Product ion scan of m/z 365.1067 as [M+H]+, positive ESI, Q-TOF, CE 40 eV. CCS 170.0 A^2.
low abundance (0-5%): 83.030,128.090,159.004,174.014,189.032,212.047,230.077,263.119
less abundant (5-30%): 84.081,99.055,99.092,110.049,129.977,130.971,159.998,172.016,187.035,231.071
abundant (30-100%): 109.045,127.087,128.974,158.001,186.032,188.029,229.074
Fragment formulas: 186.032 C8H9ClNO2+; 128.974 C5H2ClO2+; 109.045 C7H6F+. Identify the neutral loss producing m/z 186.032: C10H10FNO. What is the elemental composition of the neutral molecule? C18H18ClFN2O3. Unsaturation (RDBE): 10. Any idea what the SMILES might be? O=C(Cc1cccc(F)c1)N1CCCN(C(=O)c2ccc(Cl)o2)CC1.
